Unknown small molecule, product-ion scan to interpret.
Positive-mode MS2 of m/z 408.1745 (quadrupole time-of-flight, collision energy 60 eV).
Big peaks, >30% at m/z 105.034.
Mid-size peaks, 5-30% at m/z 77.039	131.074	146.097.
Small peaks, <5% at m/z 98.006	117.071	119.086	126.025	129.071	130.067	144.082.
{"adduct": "[M+H]+", "precursor_ion": "C23H26N3O2S+", "formula": "C23H25N3O2S", "groups": "amide; tertiary amine; benzene ring; morpholine; thiazole", "smiles": "C1COC(c2ccccc2C)CN1Cc1csc(CNC(=O)c2ccccc2)n1", "name": "N-[(4-{[2-(2-methylphenyl)morpholin-4-yl]methyl}-1,3-thiazol-2-yl)methyl]benzamide"}
